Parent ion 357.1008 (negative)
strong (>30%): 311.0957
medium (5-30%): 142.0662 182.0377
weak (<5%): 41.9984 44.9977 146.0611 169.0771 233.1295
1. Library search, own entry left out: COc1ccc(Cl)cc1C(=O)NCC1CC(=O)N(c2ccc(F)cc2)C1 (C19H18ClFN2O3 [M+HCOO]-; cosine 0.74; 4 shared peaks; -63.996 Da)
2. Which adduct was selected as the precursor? [M+HCOO]-
3. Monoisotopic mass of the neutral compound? 312.1029
4. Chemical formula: C18H17ClN2O
5. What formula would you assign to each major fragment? 311.0957 C18H16ClN2O-, 182.0377 C9H9ClNO-, 169.0771 C11H9N2-, 146.0611 C9H8NO-, 142.0662 C10H8N-
6. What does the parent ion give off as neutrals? CH2O2 (formic acid from the adduct) to 311.0957
7. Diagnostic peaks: 41.9984 = cyanate
8. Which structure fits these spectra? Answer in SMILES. O=C(CCc1ccc2cc[nH]c2c1)NCc1cccc(Cl)c1
9. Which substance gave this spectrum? N-[(3-CHLOROPHENYL)METHYL]-3-(1H-INDOL-6-YL)PROPANAMIDE
10. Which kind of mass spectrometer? Orbitrap ID-X, MSn scans merged into one pseudo-MS2
11. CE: merged NCE 15/20/40/60
